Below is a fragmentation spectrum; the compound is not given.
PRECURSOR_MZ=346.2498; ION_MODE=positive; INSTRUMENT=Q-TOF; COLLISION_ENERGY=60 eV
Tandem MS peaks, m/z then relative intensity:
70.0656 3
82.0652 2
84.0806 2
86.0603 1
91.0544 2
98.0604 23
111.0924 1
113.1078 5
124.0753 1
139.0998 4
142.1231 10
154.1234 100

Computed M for [M+H]+: 346.2498 - 1.0073 = 345.2425
Formula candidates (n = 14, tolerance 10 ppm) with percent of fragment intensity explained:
C17H32FN3O3 -0.7 ppm, 96%
C20H31N3O2 +2.6 ppm, 98%
C13H28FN9O +7.1 ppm, 99%
C17H35N3O2S -7.2 ppm, 96%
Coverage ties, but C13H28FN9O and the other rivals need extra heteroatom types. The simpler C20H31N3O2 is right (+2.6 ppm; RDBE 7).
So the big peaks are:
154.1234 C9H16NO+, loss of C11H16N2O
142.1231 C8H16NO+, loss of C12H16N2O
139.0998 C8H13NO+, loss of C12H19N2O
113.1078 C6H13N2+, loss of C14H19NO2
98.0604 C5H8NO+, loss of C15H24N2O
Taken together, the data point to 3-[4-(2,2-dimethylpropanoyl)-1,4-diazepan-1-yl]-N-(2-methylphenyl)propanamide (C20H31N3O2; C1CCN(C(=O)C(C)(C)C)CCN1CCC(=O)Nc1ccccc1C).
